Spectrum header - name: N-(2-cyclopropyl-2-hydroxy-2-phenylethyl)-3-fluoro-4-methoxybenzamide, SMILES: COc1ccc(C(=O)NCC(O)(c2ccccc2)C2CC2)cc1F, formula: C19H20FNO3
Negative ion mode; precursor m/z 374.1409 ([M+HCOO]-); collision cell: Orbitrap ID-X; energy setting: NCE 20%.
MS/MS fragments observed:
strong (>30%): 328.1344 [C19H19FNO3-]
medium (5-30%): 44.9977 250.0875 [C16H12NO2-]
weak (<5%): 182.0613
